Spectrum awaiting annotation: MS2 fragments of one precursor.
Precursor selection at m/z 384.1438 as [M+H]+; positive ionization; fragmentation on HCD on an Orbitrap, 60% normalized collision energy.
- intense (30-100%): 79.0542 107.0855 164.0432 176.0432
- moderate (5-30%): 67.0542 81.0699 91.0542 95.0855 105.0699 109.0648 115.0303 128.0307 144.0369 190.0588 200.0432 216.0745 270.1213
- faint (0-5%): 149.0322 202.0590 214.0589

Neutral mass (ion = [M+H]+): 384.1438 - 1.0073 = 383.1365 Da.
Mass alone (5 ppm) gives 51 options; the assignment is C17H17F4N5O, error -1.0 ppm, RDBE 10.
Key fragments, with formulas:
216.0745 C9H9F3N3+, loss of C8H9FN2O
190.0588 C7H7F3N3+, loss of C10H11FN2O
176.0432 C6H5F3N3+, loss of C11H13FN2O
164.0432 C5H5F3N3+, loss of C12H13FN2O
107.0855 C8H11+, loss of C9H7F4N5O
91.0542 C7H7+, loss of C10H11F4N5O
79.0542 C6H7+, loss of C11H11F4N5O
The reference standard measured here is 3-(3a-{[(5-fluoropyrimidin-2-yl)oxy]methyl}-octahydrocyclopenta[c]pyrrol-2-yl)-6-(trifluoromethyl)pyridazine, C17H17F4N5O, c1nc(OCC23CCCC2CN(c2ccc(C(F)(F)F)nn2)C3)ncc1F.
